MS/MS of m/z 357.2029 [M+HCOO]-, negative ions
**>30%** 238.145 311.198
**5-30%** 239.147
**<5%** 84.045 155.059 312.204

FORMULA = C16H28N2O4
FRAGMENTS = 311.198 C16H27N2O4-, 238.145 C13H20NO3-, 155.059 C7H9NO3-
NEUTRAL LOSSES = CH2O2 (formic acid from the adduct) to 311.198
RDBE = 4
SMILES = CNC(=O)CC1(O)CCCN(C(=O)COCC2CCCC2)C1
INSTRUMENT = Bruker timsTOF Pro 2
COLLISION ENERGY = 20/40/60 eV combined
CCS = 187.2
